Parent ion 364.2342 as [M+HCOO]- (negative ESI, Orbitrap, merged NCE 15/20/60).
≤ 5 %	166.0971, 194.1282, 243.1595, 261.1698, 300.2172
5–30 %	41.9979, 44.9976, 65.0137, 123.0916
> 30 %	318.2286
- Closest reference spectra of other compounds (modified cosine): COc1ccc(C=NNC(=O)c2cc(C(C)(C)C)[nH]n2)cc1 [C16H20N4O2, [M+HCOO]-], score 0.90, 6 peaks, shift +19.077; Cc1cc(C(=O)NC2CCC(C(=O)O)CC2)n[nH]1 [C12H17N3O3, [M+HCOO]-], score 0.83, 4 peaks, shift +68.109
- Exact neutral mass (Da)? 319.2372
- Which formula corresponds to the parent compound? C17H29N5O
- Can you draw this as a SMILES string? CC1(C)CC(=NNC(=O)c2cc(C(C)(C)C)[nH]n2)CC(C)(C)N1
